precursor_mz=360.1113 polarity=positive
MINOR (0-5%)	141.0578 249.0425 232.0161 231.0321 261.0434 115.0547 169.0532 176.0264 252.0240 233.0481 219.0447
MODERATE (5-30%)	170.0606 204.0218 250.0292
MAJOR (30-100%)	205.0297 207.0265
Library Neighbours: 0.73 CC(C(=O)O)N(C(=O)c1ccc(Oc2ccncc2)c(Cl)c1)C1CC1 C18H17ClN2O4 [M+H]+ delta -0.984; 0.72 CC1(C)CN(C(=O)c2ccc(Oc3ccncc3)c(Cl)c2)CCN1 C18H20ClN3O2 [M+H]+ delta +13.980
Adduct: [M+H]+
Candidate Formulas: C18H18ClN3O3 (+1.0 ppm), C17H15F2N5S (+6.7 ppm), C13H16ClF2N7O (-9.1 ppm); 91 CHNOPSFCl formulas within 10 ppm
Formula: C18H18ClN3O3
Groups: amide; lactam; benzene ring; pyridine; aryl chloride
Smiles: O=C1CCCC(CNC(=O)c2ccc(Oc3ccncc3)c(Cl)c2)N1
Name: 3-chloro-N-{[(2R)-6-oxopiperidin-2-yl]methyl}-4-(pyridin-4-yloxy)benzamide
Instrument: Bruker timsTOF Pro 2
Collision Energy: 60 eV
Ccs: 185.1
